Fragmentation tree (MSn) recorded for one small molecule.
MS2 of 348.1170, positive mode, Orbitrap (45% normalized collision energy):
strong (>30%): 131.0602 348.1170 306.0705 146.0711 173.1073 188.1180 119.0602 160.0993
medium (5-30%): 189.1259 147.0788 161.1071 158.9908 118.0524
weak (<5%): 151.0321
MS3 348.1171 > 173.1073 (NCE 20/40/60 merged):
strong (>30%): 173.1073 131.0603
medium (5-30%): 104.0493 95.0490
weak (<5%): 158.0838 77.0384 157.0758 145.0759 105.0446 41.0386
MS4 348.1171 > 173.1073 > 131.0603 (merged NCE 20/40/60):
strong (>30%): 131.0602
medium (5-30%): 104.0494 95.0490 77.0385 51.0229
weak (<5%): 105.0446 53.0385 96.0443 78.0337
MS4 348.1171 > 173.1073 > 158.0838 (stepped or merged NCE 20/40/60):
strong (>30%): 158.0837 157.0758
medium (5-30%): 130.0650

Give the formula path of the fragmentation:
C17H19FN3O2S+ -(C6H6FNO2S)-> C11H13N2+ -(C3H6)-> C8H7N2+
C17H19FN3O2S+ -(C6H6FNO2S)-> C11H13N2+ -(CH3)-> C10H10N2+
Q: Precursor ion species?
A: [M+H]+
Q: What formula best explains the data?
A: C17H18FN3O2S
Q: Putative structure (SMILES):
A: Fc1ccc(S(=O)(=O)NCc2ccc3c(c2)ncn3CCC)cc1
Q: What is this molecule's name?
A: 4-FLUORO-N-[(1-PROPYL-1H-1,3-BENZODIAZOL-5-YL)METHYL]BENZENE-1-SULFONAMIDE
